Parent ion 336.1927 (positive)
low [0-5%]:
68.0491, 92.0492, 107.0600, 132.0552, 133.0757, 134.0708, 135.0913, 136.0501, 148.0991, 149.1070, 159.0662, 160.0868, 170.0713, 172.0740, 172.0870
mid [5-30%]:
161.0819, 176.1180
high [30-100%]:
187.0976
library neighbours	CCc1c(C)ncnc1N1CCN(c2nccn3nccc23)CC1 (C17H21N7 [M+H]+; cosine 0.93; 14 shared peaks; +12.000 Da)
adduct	[M+H]+
neutral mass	335.1858
candidate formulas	C14H26FN3O5 (-0.7 ppm), C10H22F5N7 (-0.8 ppm), C18H21N7 (-1.3 ppm); 12 CHNOPSFCl formulas within 5 ppm
formula	C18H21N7
fragments	187.0976 C10H11N4+, 176.1180 C10H14N3+, 161.0819 C8H9N4+
groups	piperazine; pyrazole; pyrimidine
smiles	Cc1nc(C2CC2)cc(N2CCN(c3nccn4nccc34)CC2)n1
instrument	Orbitrap ID-X
collision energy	NCE 60
